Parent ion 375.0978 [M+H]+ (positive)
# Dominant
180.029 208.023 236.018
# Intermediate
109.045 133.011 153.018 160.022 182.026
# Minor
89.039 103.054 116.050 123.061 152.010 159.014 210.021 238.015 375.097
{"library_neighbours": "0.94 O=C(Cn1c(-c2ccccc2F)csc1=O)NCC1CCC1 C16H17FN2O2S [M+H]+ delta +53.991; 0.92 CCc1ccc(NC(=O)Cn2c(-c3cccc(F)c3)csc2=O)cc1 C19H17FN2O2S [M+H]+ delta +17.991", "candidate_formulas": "C19H16F2N2O2S (+1.3 ppm), C11H21ClFN4O5P (-4.5 ppm), C11H21ClF2N6S2 (-5.5 ppm), C13H25Cl2N2O4P (-6.4 ppm); 153 CHNOPSFCl formulas within 10 ppm", "formula": "C19H16F2N2O2S", "precursor_ion": "C19H17F2N2O2S+", "diagnostic_ions": "109.045 = fluorobenzyl", "smiles": "O=C(Cn1c(-c2ccccc2F)csc1=O)NCCc1ccc(F)cc1", "name": "2-[4-(2-fluorophenyl)-2-oxo-2,3-dihydro-1,3-thiazol-3-yl]-N-[2-(4-fluorophenyl)ethyl]acetamide", "instrument": "Bruker timsTOF Pro 2", "collision_energy": "20/40/60 eV combined", "ccs": "177.8"}
